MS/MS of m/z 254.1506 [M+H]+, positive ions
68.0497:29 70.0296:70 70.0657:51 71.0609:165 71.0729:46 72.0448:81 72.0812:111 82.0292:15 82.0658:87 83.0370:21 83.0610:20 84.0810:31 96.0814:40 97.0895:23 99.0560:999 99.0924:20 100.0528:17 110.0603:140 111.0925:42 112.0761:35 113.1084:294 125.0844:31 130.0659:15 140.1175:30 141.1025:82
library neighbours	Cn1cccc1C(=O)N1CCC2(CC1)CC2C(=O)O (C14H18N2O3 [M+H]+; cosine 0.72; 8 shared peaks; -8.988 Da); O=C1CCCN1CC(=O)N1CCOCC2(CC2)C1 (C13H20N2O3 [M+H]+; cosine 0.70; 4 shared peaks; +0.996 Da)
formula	C12H19N3O3
diagnostic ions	70.0657 = pyrrolinium (proline/pyrrolidine immonium)
smiles	CCCc1nn(C2CCN(C(C)C)C2=O)c(=O)o1
instrument	Bruker timsTOF Pro 2
collision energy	40 eV
ccs	157.0
